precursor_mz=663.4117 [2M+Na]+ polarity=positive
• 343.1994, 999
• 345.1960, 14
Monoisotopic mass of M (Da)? 320.2100
So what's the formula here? C18H28N2O3
Q: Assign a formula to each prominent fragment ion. 343.1994 C18H28N2NaO3+
Instrument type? Bruker timsTOF Pro 2
Collision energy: stepped 20/40/60 eV
Collision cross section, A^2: 255.3
